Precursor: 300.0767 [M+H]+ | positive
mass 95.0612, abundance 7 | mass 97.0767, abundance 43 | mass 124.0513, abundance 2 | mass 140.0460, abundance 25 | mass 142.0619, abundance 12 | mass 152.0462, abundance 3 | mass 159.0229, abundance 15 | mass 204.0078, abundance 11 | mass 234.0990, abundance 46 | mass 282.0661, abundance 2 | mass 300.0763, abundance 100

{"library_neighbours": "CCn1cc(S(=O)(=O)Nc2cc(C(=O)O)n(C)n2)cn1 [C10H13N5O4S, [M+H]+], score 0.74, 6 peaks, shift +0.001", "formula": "C10H13N5O4S", "fragments": "159.0229 C5H7N2O2S+, 140.0460 C5H6N3O2+, 97.0767 C5H9N2+", "smiles": "n1c(NS(=O)(=O)c2c(C)n[nH]c2C)cc(C(=O)O)n1C", "instrument": "Bruker timsTOF Pro 2", "collision_energy": "20 eV", "ccs": "168.1"}
